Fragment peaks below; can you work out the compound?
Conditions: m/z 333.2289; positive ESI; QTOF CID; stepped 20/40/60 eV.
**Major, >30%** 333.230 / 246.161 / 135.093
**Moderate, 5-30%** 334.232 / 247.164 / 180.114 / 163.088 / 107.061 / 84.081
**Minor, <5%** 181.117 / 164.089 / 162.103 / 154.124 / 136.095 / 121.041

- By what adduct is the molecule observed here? [M+H]+
- Deduce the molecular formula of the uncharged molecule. C18H28N4O2
- What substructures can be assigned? amide; alcohol; tertiary amine; pyrrolidine; pyrazole
- Identify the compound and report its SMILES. O=C(Cc1cnn2c1CCCC2)NC1CCCC1N1CCC(O)C1
